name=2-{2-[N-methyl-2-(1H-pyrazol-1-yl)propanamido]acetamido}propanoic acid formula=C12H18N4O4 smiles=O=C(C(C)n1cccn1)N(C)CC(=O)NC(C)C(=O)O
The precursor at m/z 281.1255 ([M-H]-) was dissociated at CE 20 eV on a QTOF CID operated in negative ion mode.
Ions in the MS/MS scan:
281.126(100)[C12H17N4O4-] 88.041(63)[C3H6NO2-] 159.078(41)[C6H11N2O3-] 141.067(11)[C6H9N2O2-] 192.078(4)[C9H10N3O2-] 152.083(3)[C7H10N3O-] 263.115(3)[C12H15N4O3-] 166.099(2)[C8H12N3O-] 126.044(2)[C5H6N2O2-]
Ion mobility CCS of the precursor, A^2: 168.2
